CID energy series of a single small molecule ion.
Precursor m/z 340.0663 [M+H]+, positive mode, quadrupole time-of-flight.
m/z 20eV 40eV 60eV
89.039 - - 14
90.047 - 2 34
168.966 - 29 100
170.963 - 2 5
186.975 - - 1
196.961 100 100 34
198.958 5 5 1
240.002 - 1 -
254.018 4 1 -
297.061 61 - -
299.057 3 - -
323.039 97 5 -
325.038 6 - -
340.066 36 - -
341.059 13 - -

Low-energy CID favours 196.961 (C8H6BrO+), whereas high-energy CID favours 168.966 (C7H6Br+).
Main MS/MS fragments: 323.039 C14H16BrN2O2+, 297.061 C13H18BrN2O+, 196.961 C8H6BrO+, 168.966 C7H6Br+, 90.047 C7H6+, 89.039 C7H5+
MolecularFormula: C14H18BrN3O2
Connectivity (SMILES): C1CN(C(N)=O)CCCN1C(=O)c1cc(C)cc(Br)c1
